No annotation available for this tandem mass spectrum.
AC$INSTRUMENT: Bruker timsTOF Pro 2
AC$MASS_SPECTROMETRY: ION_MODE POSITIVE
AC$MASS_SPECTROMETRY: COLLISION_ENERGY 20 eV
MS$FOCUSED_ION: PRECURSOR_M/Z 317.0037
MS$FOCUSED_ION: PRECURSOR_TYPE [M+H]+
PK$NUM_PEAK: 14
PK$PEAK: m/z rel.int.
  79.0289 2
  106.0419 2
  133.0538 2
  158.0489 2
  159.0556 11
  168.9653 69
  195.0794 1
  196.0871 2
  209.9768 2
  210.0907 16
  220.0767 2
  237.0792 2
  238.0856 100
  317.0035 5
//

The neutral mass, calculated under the [M+H]+ assumption, is 317.0037 - 1.0073 = 315.9964 Da.
The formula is C13H9BrN4O (+1.4 ppm, RDBE 11).
Diagnostic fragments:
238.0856 C13H10N4O+, loss of a bromine radical (Br)
210.0907 C12H10N4+, loss of CBrO
168.9653 C7H6Br+, loss of C6H4N4O
159.0556 C9H7N2O+, loss of C4H3BrN2
Fragment-to-structure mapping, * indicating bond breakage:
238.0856 *c1cccc(Cc2noc(-c3cnccn3)n2)c1
168.9653 *Cc1cccc(Br)c1
159.0556 *c1cccc(Cc2noc(*)n2)c1
What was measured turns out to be Brc1cccc(Cc2noc(-c3cnccn3)n2)c1, i.e. C13H9BrN4O.
